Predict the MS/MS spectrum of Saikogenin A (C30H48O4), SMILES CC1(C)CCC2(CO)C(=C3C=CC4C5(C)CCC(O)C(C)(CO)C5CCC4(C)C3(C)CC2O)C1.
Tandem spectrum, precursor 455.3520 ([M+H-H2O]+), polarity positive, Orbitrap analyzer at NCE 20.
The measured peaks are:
>30%	455.3525 [C30H47O3+],318.0676
5-30%	437.3439 [C30H45O2+],193.1584 [C13H21O+]
